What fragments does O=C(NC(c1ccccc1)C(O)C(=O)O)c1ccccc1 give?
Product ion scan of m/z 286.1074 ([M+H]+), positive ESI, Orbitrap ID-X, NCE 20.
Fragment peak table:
+++, >30% | 105.033 [C7H5O+] / 122.060 [C7H8NO+]
++, 5-30% | 91.054 [C7H7+]
+, <5% | 118.065 [C8H8N+] / 119.049 [C8H7O+] / 136.076 [C8H10NO+] / 240.103 [C15H14NO2+]
